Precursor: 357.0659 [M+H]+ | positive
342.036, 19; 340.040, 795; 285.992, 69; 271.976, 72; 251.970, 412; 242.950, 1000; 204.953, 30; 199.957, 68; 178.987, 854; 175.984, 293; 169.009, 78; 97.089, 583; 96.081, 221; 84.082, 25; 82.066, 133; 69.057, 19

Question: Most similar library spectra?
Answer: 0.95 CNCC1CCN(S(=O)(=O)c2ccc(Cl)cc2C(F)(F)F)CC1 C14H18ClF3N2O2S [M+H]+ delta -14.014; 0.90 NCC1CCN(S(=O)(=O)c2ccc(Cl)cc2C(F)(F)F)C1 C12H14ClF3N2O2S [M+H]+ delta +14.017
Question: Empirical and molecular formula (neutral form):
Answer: C13H16ClF3N2O2S
Question: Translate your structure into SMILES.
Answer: NCC1CCN(S(=O)(=O)c2ccc(Cl)cc2C(F)(F)F)CC1
Question: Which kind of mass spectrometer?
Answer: Bruker timsTOF Pro 2
Question: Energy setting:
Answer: 40 eV
